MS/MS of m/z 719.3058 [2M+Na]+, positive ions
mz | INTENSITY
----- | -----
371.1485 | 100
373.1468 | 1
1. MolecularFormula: C20H20N4O2
2. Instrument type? Bruker timsTOF Pro 2
3. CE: 20/40/60 eV combined
4. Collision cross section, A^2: 282.6
